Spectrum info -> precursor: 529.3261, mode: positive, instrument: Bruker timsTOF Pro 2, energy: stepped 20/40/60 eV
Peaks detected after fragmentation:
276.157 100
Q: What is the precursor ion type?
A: [2M+Na]+
Q: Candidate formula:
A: C14H23NO3
Q: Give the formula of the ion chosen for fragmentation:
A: C28H46N2NaO6+
Q: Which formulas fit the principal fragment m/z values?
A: 276.157 C14H23NNaO3+
